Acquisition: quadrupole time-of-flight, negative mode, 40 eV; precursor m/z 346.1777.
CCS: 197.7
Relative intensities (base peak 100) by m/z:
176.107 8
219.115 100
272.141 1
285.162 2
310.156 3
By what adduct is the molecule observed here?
[M-H]-
Elemental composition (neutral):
C18H25N3O4
Propose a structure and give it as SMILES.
NC(=O)C1(O)CCN(C(=O)c2ccnc(OC3CCCCC3)c2)CC1
